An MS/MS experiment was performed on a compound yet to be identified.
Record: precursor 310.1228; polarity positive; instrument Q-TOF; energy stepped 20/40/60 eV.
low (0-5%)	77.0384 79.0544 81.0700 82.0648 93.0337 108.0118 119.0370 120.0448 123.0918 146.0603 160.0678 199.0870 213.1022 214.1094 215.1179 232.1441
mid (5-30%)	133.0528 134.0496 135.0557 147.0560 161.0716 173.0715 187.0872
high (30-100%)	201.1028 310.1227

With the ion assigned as [M+H]+, the free molecule has mass 310.1228 - 1.0073 = 309.1155.
Of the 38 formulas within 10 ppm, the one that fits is C14H19N3O3S (+2.6 ppm, RDBE 7).
Fragment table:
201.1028 C12H13N2O+, loss of C2H7NO2S
187.0872 C11H11N2O+, loss of C3H9NO2S
173.0715 C10H9N2O+, loss of C4H11NO2S
161.0716 C9H9N2O+, loss of C5H11NO2S
147.0560 C8H7N2O+, loss of C6H13NO2S
This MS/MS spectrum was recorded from CS(=O)(=O)NCC1CCCN(c2nc3ccccc3o2)C1, which has the formula C14H19N3O3S.
Stereochemistry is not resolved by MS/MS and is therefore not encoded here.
